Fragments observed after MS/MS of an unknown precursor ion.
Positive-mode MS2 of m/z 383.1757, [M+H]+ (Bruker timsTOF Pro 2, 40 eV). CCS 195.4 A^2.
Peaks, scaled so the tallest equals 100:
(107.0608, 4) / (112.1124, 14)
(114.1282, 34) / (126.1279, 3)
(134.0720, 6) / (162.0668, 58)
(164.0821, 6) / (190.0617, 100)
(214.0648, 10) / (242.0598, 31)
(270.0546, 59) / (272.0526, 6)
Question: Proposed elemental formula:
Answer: C17H26N4O4S
Question: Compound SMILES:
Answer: CC1CCCC(C)N1C(=O)Cn1cnc2c(c1=O)CCN(S(C)(=O)=O)C2
